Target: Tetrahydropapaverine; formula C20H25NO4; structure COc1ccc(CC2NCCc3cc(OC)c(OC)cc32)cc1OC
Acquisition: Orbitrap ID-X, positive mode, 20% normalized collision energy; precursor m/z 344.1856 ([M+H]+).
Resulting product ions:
high (30-100%): 192.1021 [C11H14NO2+] | mid (5-30%): 151.0754 [C9H11O2+] 189.0912 [C12H13O2+] 327.1594 [C20H23O4+] 344.1857 [C20H26NO4+]
